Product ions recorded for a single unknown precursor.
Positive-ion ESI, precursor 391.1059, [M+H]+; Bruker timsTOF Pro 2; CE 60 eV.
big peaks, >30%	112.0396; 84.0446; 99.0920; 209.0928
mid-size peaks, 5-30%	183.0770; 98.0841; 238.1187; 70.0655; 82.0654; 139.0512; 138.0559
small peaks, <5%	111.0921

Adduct [M+H]+ -> M = 391.1059 - 1.0073 = 390.0986 Da
Filtering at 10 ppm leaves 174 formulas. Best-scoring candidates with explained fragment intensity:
C14H16F2N4O7 -0.2 ppm, 100%
C10H12F6N8O2 -0.3 ppm, 100%
C15H15ClF4N6 +0.9 ppm, 100%
C19H19ClN2O5 +1.0 ppm, 100%
C15H17F3N4O3S +3.3 ppm, 100%
Coverage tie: C15H17F3N4O3S and C14H16F2N4O7. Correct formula C15H17F3N4O3S, mass error +3.3 ppm, RDBE 8.
Breaking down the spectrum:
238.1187 C11H16N3O3+, loss of C4H2F3NS
209.0928 C10H13N2O3+, loss of C5H5F3N2S
183.0770 C8H11N2O3+, loss of C7H7F3N2S
112.0396 C5H6NO2+, loss of C10H12F3N3OS
99.0920 C5H11N2+, loss of C10H7F3N2O3S
98.0841 C5H10N2+, loss of C10H8F3N2O3S
84.0446 C4H6NO+, loss of C11H12F3N3O2S
Structural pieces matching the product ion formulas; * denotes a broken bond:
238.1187 *CN1CCN(C(=O)CN2C(=O)CCC2=O)CC1
209.0928 *CCN(CC*)C(=O)CN1C(=O)CCC1=O
112.0396 *CN1C(=O)CCC1=O
99.0920 *CN1CCN(*)CC1
Record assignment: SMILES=O=C(CN1C(=O)CCC1=O)N1CCN(Cc2nc(C(F)(F)F)cs2)CC1; formula=C15H17F3N4O3S
